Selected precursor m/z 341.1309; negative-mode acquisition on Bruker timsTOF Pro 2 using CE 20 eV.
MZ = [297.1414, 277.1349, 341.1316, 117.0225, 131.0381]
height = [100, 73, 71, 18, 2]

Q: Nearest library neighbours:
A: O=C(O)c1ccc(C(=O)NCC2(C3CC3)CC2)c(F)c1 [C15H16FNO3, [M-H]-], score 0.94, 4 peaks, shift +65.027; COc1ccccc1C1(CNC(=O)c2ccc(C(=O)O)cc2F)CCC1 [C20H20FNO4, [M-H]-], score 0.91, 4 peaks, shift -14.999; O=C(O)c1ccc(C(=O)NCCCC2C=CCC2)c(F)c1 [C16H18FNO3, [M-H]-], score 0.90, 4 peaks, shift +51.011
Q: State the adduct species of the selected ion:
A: [M-H]-
Q: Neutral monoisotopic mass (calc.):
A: 342.1380
Q: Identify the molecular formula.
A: C19H19FN2O3
Q: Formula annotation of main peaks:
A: 297.1414 C18H18FN2O-, 277.1349 C18H17N2O-, 117.0225 C7H3NO-
Q: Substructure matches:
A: carboxylic acid; amide; aniline nitrogen; benzene ring; pyrrolidine; aryl fluoride
Q: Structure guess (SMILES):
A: O=C(O)c1ccc(C(=O)NCC2CCCN2c2ccccc2)c(F)c1
Q: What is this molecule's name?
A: 3-fluoro-4-({[(2S)-1-phenylpyrrolidin-2-yl]methyl}carbamoyl)benzoic acid
